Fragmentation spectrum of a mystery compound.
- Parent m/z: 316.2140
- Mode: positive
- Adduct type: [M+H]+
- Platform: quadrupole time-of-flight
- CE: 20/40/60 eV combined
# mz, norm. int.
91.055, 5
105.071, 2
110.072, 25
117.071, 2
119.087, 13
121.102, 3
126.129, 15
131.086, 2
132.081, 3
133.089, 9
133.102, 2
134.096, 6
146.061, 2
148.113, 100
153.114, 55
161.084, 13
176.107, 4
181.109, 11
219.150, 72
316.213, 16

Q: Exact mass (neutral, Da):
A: 315.2059
Q: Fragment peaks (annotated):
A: 219.150 C13H19N2O+; 181.109 C8H13N4O+; 161.084 C8H9N4+; 153.114 C7H13N4+; 148.113 C10H14N+; 133.089 C9H11N+; 119.087 C9H11+; 110.072 C5H8N3+
Q: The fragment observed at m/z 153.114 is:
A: C7H13N4+
Q: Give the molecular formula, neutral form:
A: C17H25N5O
Q: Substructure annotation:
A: amide, tertiary amine, benzene ring
Q: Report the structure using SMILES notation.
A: Cc1cc(C)c(NC(=O)CN(C)Cc2nnc(C)n2C)c(C)c1
Q: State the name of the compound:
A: 2-{[(4,5-dimethyl-4H-1,2,4-triazol-3-yl)methyl](methyl)amino}-N-(2,4,6-trimethylphenyl)acetamide
